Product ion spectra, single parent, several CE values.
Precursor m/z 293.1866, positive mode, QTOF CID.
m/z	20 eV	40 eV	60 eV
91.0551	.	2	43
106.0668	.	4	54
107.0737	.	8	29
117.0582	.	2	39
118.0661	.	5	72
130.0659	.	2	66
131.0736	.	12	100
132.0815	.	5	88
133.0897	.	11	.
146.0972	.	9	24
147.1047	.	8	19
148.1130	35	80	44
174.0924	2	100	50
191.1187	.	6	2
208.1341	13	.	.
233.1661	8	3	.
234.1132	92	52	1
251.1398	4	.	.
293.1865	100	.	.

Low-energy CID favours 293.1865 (C16H25N2O3+), whereas high-energy CID favours 131.0736 (C9H9N+).
Adduct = [M+H]+
Formula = C16H24N2O3
Smiles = CCC(Nc1ccc(C(=O)NC(C)C)c(C)c1)C(=O)OC
